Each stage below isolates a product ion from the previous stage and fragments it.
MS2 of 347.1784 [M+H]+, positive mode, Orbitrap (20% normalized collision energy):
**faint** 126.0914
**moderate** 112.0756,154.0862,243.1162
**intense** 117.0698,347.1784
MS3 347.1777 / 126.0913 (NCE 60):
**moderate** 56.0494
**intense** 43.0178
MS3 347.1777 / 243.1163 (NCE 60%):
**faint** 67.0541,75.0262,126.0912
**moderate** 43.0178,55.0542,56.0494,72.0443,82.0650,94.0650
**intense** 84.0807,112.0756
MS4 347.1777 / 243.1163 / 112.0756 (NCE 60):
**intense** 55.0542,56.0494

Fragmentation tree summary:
C19H27N2O2S+, minus C12H15NOS gives C7H12NO+
C19H27N2O2S+, minus C8H8 gives C11H19N2O2S+, minus C5H9NOS gives C6H10NO+
Formula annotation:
C19H26N2O2S
Inferred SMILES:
CC(=O)N1CCC(C(=O)N2CCSC(c3ccccc3)CC2)CC1
